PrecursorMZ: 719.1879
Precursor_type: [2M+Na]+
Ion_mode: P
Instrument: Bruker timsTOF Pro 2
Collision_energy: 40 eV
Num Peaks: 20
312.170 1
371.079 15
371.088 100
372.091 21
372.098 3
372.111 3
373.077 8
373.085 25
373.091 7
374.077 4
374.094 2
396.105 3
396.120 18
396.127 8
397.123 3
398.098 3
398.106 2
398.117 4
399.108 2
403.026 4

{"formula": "C16H17ClN4O3", "smiles": "Cn1nc(C(=O)NCCCC(=O)Nc2ccc(Cl)cc2)ccc1=O", "name": "N-(4-chlorophenyl)-4-[(1-methyl-6-oxo-1,6-dihydropyridazin-3-yl)formamido]butanamide"}
